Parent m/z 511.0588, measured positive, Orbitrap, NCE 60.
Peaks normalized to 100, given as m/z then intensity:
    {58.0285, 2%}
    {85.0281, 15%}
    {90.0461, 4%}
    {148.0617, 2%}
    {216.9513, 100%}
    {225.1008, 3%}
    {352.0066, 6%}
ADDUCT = [M+H]+
FORMULA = C18H19IN6O4
CLASS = Purine nucleosides
SMILES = CNC(=O)C1OC(n2cnc3c(NCc4cccc(I)c4)ncnc32)C(O)C1O
NAME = Ib-meca
